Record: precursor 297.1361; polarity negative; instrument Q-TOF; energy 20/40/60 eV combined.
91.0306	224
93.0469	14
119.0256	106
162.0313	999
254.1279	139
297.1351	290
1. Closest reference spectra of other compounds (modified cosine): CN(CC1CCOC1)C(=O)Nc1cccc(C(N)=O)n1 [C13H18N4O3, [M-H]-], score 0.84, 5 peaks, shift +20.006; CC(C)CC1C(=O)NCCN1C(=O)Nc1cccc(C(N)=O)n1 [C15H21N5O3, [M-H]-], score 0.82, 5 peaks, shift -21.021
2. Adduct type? [M-H]-
3. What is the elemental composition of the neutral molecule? C16H18N4O2
4. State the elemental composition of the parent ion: C16H17N4O2-
5. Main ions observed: 162.0313 C7H4N3O2-, 119.0256 C6H3N2O-, 91.0306 C5H3N2-
6. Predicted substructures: amide; urea; benzene ring; pyridine
7. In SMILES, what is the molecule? N(C(=O)N(C)Cc1ccc(C)cc1)c1cccc(C(N)=O)n1
8. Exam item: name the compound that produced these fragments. 6-({methyl[(4-methylphenyl)methyl]carbamoyl}amino)pyridine-2-carboxamide
